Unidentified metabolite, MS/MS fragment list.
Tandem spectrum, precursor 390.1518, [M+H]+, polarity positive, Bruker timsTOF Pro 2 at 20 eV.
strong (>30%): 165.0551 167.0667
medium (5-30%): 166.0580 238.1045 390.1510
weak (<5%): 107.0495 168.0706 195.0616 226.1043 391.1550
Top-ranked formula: C21H21F2NO4
Tentative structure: CN(Cc1ccc(OCC(=O)O)cc1)C(=O)C1(c2c(F)cccc2F)CCC1
